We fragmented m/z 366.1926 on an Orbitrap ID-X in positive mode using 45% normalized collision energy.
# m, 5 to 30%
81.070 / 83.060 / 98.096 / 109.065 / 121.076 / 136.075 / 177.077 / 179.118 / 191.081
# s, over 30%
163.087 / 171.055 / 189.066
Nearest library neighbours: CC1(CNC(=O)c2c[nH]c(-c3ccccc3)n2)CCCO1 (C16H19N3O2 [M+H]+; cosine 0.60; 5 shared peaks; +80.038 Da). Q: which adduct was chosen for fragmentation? [M+H]+. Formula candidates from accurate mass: C11H25FN9O2P (+0.1 ppm), C20H23N5O2 (+0.4 ppm), C17H24FN5O3 (-2.7 ppm), C15H24ClN9 (+2.7 ppm); 21 CHNOPSFCl formulas within 5 ppm. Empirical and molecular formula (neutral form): C20H23N5O2. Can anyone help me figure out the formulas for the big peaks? 189.066 C10H9N2O2+; 171.055 C10H7N2O+; 163.087 C9H11N2O+. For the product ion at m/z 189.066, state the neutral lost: C10H15N3.
